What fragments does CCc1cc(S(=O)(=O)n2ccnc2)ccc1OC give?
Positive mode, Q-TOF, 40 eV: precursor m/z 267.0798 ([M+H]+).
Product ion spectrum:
77.039 -- 56 = C6H5+; 79.054 -- 78 = C6H7+; 91.054 -- 74 = C7H7+; 103.054 -- 100 = C8H7+; 105.070 -- 92 = C8H9+; 120.057 -- 36 = C8H8O+; 135.081 -- 35 = C9H11O+; 151.076 -- 22
CCS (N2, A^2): 160.0
